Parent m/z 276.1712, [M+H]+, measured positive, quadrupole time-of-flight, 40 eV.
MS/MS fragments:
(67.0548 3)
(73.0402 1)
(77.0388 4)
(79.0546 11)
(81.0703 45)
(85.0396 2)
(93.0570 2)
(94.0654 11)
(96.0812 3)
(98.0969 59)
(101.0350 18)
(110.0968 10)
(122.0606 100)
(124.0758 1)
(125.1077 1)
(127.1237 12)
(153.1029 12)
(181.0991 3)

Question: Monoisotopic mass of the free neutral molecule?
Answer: 275.1634
Question: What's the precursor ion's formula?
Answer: C15H22N3O2+
Question: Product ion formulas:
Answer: 153.1029 C8H13N2O+, 122.0606 C7H8NO+, 101.0350 C3H5N2O2+, 98.0969 C6H12N+, 81.0703 C6H9+
Question: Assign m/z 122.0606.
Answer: C7H8NO+
Question: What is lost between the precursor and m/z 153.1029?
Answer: C7H9NO
Question: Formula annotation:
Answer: C15H21N3O2
Question: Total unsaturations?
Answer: 7
Question: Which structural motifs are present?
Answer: amide, lactam, piperazine
Question: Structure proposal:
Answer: Cc1cc(C)c(C(=O)N2CC(=O)NC3CCCCC32)[nH]1
